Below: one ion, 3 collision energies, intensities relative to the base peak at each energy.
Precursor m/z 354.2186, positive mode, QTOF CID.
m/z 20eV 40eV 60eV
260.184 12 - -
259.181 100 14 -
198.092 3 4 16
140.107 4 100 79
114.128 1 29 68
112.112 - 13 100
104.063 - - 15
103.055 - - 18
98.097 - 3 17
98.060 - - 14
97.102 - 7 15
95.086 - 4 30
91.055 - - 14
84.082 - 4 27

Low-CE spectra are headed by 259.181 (C16H23N2O+); high-CE spectra are headed by 112.112 (C7H14N+).
1. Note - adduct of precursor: [M+H]+
2. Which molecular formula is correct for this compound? C21H27N3O2
3. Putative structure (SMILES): O=C(NCc1ccc(Cn2ccccc2=O)cc1)N1CCCCCCC1
